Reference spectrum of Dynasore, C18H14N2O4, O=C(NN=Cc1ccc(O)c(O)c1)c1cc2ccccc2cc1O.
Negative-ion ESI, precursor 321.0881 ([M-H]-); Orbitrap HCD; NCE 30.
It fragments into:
mz	186.0558	134.0247	321.0867	41.9983	168.0453	151.0513	143.0502
rel. int.	100	90	28	12	6	6	5
annotation	C11H8NO2-	C7H4NO2-	C18H13N2O4-	CNO-	C11H6NO-	C7H7N2O2-	C10H7O-
